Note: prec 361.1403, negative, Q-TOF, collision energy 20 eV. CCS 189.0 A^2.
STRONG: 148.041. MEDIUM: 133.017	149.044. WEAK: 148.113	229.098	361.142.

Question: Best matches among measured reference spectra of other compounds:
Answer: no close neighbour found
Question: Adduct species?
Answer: [M-H]-
Question: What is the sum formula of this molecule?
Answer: C18H22N2O6
Question: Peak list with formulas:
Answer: 229.098 C13H13N2O2-, 148.041 C8H6NO2-, 133.017 C7H3NO2-
Question: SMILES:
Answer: c1c(C#N)ccc(OCC(=O)N(CCC(=O)O)C2CCOCC2)c1OC
